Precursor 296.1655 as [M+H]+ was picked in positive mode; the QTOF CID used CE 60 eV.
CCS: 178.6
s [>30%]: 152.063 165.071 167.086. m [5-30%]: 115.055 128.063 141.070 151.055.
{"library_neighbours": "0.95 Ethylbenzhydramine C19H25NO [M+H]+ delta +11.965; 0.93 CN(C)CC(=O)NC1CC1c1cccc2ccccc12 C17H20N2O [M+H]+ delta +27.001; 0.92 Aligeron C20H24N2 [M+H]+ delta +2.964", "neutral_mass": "295.1572", "formula": "C19H21NO2", "fragments": "167.086 C13H11+; 165.071 C13H9+; 152.063 C12H8+; 141.070 C11H9+; 128.063 C10H8+", "smiles": "O=C(O)C1CCCN(Cc2ccc(-c3ccccc3)cc2)C1", "name": "1-({[1,1'-biphenyl]-4-yl}methyl)piperidine-3-carboxylic acid"}
